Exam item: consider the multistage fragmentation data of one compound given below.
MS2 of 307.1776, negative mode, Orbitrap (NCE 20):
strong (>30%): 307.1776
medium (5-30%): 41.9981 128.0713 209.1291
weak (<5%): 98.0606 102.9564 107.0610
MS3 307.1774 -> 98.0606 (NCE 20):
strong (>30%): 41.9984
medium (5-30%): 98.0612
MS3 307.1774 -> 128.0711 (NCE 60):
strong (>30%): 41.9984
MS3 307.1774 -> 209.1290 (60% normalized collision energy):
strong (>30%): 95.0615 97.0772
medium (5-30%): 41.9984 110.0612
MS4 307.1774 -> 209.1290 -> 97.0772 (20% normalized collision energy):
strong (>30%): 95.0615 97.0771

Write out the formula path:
C15H23N4O3- -(C10H15N3O2)-> C5H8NO-
C15H23N4O3- -(C4H6N2O)-> C11H17N2O2- -(C6H8O2)-> C5H9N2-
Q: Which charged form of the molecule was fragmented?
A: [M-H]-
Q: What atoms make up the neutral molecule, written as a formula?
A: C15H24N4O3
Q: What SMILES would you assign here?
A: CCNC(=O)N1CCCCC1c1nnc(C2CCOCC2)o1
